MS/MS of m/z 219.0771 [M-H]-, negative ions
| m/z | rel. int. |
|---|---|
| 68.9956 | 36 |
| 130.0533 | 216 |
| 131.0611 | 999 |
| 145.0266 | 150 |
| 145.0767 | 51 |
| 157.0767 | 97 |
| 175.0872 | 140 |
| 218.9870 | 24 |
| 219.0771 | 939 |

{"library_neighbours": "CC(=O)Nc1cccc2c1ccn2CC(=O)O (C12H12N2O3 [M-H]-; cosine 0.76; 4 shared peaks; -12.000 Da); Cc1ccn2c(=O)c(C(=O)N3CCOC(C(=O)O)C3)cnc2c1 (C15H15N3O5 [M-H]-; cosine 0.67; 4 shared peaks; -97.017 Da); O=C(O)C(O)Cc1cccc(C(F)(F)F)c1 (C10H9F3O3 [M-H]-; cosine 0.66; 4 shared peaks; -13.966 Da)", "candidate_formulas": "C9H14F2N2S (-0.9 ppm), C11H12N2O3 (-1.9 ppm), C6H13ClN6O (+2.0 ppm); 4 CHNOPSFCl formulas within 5 ppm", "formula": "C11H12N2O3", "groups": "carboxylic acid; alcohol; benzene ring; imidazole", "smiles": "Cc1nc2cc(C(=O)O)ccc2n1CCO", "instrument": "Orbitrap ID-X, MSn scans merged into one pseudo-MS2", "collision_energy": "NCE 20/30/40/60 merged"}
